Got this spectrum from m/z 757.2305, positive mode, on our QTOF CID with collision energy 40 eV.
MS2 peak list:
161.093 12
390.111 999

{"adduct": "[2M+Na]+", "formula": "C16H21N3O5S", "smiles": "CCOc1ccc(S(=O)(=O)Nc2cc(C)n(C(C)C)n2)cc1C(=O)O", "name": "2-ethoxy-5-{[5-methyl-1-(propan-2-yl)-1H-pyrazol-3-yl]sulfamoyl}benzoic acid"}
